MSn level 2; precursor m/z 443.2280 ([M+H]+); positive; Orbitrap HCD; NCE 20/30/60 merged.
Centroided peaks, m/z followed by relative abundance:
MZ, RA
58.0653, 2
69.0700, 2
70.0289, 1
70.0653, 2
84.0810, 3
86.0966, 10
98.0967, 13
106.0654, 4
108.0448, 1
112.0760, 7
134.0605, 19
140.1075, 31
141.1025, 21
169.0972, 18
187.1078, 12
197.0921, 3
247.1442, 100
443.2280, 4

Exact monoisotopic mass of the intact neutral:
442.2216
Give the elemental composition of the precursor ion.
C23H31N4O5+
Which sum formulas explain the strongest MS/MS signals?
247.1442 C14H19N2O2+; 169.0972 C8H13N2O2+; 141.1025 C7H13N2O+; 140.1075 C8H14NO+; 134.0605 C8H8NO+
Formula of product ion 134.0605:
C8H8NO+
Product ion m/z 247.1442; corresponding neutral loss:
C9H12N2O3
Hallmark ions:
84.0810 = tetrahydropyridinium (piperidine type)
Q: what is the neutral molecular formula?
C23H30N4O5
What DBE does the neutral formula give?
11
Contained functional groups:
amide; imide; urea; benzene ring; piperidine
Canonical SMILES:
CCC1(CC)NC(=O)N(CC(=O)N2CC(C(=O)N3CCCCC3)Oc3ccccc32)C1=O
